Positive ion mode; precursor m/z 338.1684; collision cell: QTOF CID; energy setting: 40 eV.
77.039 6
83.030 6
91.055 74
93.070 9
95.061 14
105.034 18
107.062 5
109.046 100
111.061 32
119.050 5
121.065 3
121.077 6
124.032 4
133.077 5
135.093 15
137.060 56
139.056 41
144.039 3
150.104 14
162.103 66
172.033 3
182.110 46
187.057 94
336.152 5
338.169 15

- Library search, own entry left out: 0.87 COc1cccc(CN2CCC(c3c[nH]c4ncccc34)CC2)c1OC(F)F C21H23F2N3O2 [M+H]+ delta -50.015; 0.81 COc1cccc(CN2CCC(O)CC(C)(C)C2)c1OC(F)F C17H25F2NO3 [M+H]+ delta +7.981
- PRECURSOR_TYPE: [M+H]+
- Possible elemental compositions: C17H21F2N3O2 (+2.8 ppm), C17H24FN3OS (-3.8 ppm), C10H18F3N9O (+7.4 ppm); 35 CHNOPSFCl formulas within 10 ppm
- Give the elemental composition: C17H21F2N3O2
- Any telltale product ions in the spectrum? 77.039 = phenyl
- Putative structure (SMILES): COc1cccc(CN2CCC(c3ccn[nH]3)CC2)c1OC(F)F
